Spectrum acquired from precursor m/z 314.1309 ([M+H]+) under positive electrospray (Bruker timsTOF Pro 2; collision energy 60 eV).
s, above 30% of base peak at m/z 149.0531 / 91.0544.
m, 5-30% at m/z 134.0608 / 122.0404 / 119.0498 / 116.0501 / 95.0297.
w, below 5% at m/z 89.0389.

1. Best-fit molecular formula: C17H16FN3O2
2. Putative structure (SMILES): COCc1ccccc1C(=O)NCc1nc2cc(F)ccc2[nH]1
